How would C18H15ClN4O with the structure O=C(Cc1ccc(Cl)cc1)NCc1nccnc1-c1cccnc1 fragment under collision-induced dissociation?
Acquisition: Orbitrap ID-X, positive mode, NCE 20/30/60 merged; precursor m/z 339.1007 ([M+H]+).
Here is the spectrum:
170.0713:100[C10H8N3+] 339.1003:99[C18H16ClN4O+] 187.0978:81[C10H11N4+] 125.0152:61[C7H6Cl+] 143.0603:22 201.1024:2 123.0239:2
